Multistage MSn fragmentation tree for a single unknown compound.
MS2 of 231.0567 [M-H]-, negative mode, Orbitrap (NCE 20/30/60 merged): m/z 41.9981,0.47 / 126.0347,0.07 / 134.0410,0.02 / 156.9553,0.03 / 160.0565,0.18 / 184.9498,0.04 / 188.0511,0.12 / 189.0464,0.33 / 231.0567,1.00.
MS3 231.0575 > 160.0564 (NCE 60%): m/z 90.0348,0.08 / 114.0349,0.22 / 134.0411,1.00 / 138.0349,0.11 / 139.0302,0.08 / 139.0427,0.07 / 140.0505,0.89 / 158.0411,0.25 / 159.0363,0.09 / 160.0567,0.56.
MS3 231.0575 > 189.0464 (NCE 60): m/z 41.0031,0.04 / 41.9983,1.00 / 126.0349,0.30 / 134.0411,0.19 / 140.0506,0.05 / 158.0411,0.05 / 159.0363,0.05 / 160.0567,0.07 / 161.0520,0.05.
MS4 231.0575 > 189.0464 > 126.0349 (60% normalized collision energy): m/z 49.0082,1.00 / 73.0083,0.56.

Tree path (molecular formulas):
C12H8FN2O2- -(C2HNO2)-> C10H7FN-
C12H8FN2O2- -(C2H2O)-> C10H6FN2O- -(CH2FNO)-> C9H4N-
- What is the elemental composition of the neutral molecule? C12H9FN2O2
- SMILES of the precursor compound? C1(=O)NC(=O)CC1c1c[nH]c2ccc(F)cc12
